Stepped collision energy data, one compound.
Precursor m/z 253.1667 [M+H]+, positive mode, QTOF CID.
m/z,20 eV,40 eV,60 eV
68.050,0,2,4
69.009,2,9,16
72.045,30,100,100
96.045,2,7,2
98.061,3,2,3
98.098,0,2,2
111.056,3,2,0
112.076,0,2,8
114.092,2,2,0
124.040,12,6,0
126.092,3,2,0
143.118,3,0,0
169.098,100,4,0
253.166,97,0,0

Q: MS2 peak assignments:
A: 72.045 C3H6NO+, 69.009 C2HN2O+
Q: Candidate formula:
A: C12H20N4O2
Q: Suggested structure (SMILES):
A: CC(C)c1noc(N2CCC(C(=O)N(C)C)C2)n1
